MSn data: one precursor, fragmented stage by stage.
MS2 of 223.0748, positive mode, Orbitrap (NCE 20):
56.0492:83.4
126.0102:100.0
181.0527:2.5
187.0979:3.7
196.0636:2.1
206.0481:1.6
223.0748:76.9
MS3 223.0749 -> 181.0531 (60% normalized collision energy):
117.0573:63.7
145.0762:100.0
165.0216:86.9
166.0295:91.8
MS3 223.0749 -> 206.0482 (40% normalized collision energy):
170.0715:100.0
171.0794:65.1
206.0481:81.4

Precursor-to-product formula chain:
C10H12ClN4+ -(CH2N2)-> C9H10ClN2+
C10H12ClN4+ -(H3N)-> C10H9ClN3+
{"adduct": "[M+H]+", "formula": "C10H11ClN4", "np_class": "Alkaloids > Nicotinic acid alkaloids > Pyridine alkaloids", "smiles": "CC(=NC#N)N(C)Cc1ccc(Cl)nc1", "name": "Acetamiprid", "reported_from": "Streptomyces canus"}
